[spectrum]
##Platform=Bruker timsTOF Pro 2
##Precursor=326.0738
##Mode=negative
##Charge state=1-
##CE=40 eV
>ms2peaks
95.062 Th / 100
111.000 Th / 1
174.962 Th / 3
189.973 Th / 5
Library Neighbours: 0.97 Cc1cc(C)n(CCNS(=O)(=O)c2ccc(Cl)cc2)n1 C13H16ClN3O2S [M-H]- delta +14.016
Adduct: [M-H]-
Formula: C14H18ClN3O2S
Fragments: 189.973 C6H5ClNO2S-; 95.062 C5H7N2-
Smiles: Cc1cc(C)n(CC(C)NS(=O)(=O)c2ccc(Cl)cc2)n1
